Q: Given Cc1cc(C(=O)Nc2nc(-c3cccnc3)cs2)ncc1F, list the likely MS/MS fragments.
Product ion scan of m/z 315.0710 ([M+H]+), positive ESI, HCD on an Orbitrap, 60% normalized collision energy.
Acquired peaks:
mz_values = [112.0555, 128.0504, 136.0215, 156.0453, 176.0276, 204.0226]
intensity_values = [22, 31, 4, 3, 5, 100]
assignment = ["C6H7FN+", "", "", "", "C8H6N3S+", "C9H6N3OS+"]
